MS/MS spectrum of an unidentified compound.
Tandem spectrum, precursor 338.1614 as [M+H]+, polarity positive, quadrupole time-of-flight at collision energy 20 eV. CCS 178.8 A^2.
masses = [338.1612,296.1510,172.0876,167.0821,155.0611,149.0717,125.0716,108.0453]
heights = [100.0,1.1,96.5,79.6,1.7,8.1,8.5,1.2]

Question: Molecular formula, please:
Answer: C18H19N5O2
Question: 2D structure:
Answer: CC(=O)NCc1cc(OC2CCN(c3ncccc3C#N)C2)ccn1
